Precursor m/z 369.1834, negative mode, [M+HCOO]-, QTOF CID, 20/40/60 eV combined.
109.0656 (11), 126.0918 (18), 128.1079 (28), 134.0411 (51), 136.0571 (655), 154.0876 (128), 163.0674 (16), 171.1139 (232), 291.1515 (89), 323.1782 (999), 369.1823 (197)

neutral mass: 324.1849
formula: C17H25FN2O3
fragments: 323.1782 C17H24FN2O3-; 291.1515 C16H20FN2O2-; 171.1139 C8H15N2O2-; 154.0876 C8H12NO2-; 136.0571 C8H7FN-
neutral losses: CH2O2 (formic acid from the adduct) to 323.1782
smiles: COC(CNC(=O)NC1CCCCC1CO)c1ccc(F)cc1
